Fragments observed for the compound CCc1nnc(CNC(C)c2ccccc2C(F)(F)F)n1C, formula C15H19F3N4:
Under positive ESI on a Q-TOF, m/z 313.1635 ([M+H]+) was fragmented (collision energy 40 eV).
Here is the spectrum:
strong (>30%): 112.087 [C5H10N3+]
medium (5-30%): 97.064 [C4H7N3+] 124.087 [C6H10N3+] 133.045 [C9H6F+] 153.051 [C9H7F2+] 173.058 [C9H8F3+]
weak (<5%): 141.114 [C6H13N4+]
